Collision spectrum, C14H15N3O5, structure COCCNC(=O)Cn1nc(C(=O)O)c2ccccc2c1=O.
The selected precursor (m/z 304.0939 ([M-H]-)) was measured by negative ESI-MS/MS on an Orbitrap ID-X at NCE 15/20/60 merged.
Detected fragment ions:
41.9981 / 22 <CNO->, 102.0344 / 19, 125.0351 / 3, 129.0665 / 6, 157.0612 / 76, 159.0557 / 13 <C9H7N2O->, 260.1033 / 100 <C13H14N3O3->
